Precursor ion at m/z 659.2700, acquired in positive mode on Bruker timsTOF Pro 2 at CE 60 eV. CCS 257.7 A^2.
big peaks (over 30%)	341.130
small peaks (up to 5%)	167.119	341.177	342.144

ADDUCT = [2M+Na]+
NEUTRAL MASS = 318.1402
FORMULA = C17H22N2O2S
GROUPS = amide; alcohol; tertiary amine; benzene ring; piperazine; thiophene
SMILES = CC(O)CN1CCN(C(=O)Cc2csc3ccccc23)CC1
